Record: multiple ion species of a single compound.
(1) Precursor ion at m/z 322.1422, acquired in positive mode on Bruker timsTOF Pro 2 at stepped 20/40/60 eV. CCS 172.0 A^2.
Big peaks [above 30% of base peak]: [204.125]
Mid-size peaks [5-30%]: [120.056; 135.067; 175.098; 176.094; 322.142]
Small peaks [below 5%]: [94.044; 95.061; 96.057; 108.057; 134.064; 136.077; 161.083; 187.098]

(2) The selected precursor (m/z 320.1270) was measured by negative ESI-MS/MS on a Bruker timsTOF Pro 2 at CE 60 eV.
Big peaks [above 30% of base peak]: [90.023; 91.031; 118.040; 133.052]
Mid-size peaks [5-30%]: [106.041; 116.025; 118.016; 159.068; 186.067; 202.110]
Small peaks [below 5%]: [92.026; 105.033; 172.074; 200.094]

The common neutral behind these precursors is 321.1349 from 322.1422 as [M+H]+; 321.1343 from 320.1270 as [M-H]-.
Question: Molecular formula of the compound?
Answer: C16H15N7O
Question: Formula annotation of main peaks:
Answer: from the [M-H]- precursor, 133.052 C6H5N4-; 118.040 C6H4N3-; 106.041 C5H4N3-; 91.031 C5H3N2-; 90.023 C5H2N2-
Question: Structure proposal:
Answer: N#Cc1c[nH]c(C(=O)N2CCC(Nc3ccc4nccn4n3)C2)c1
